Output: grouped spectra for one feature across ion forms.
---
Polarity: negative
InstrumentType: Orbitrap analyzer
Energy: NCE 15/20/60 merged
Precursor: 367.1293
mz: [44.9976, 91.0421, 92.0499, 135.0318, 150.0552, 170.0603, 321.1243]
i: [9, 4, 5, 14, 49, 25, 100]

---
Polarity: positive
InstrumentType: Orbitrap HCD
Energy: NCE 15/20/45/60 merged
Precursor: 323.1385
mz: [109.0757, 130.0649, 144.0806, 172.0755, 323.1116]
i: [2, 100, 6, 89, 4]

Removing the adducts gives 322.1311 from 367.1293 as [M+HCOO]-; 322.1312 from 323.1385 as [M+H]+.
Write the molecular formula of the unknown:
C19H18N2O3
Formula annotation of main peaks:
from the [M+HCOO]- precursor, 321.1243 C19H17N2O3-, 170.0603 C11H8NO-, 150.0552 C8H8NO2-, 135.0318 C7H5NO2-, 44.9976 CHO2-
Name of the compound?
METHYL 3-[3-(1H-INDOL-4-YL)PROPANAMIDO]BENZOATE
Proposed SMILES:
COC(=O)c1cccc(NC(=O)CCc2cccc3[nH]ccc23)c1
